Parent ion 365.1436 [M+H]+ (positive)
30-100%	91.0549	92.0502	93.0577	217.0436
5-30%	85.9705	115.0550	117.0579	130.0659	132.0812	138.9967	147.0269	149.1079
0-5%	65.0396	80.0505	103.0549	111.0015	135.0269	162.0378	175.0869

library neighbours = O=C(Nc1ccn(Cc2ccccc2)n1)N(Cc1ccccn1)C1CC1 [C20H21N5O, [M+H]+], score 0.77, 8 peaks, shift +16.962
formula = C20H20N4OS
diagnostic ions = 91.0549 = benzyl/tropylium
name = 3-(5-benzyl-1,3-thiazol-2-yl)-1-cyclopropyl-1-[(pyridin-2-yl)methyl]urea
smiles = O=C(Nc1ncc(Cc2ccccc2)s1)N(Cc1ccccn1)C1CC1
instrument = Bruker timsTOF Pro 2
collision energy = 60 eV
ccs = 189.0
